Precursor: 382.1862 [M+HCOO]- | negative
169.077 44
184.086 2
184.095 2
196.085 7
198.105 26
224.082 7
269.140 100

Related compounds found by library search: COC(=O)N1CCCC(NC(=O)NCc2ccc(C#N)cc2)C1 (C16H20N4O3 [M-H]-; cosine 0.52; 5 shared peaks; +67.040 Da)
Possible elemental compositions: C12H28N5O4P (+0.3 ppm), C11H27N7O3S (-4.8 ppm), C14H31N3O2S2 (+6.6 ppm), C19H23N5O (-6.7 ppm), C16H32FNOS2 (-8.7 ppm); 22 CHNOPSFCl formulas within 10 ppm
Which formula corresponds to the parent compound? C19H23N5O
Precursor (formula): C20H24N5O3-
2D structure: CCN(CC(C)C#N)C(=O)CNc1ccc(-c2nccc(C)n2)cc1
Which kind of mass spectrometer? Bruker timsTOF Pro 2
Which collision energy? 40 eV
Collision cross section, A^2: 199.3
